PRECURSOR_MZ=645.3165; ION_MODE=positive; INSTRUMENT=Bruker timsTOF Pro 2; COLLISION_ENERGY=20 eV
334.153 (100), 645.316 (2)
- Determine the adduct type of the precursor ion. [2M+Na]+
- Theoretical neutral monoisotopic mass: 311.1634
- Candidate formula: C18H21N3O2
- State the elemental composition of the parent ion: C36H42N6NaO4+
- MS2 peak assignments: 334.153 C18H21N3NaO2+
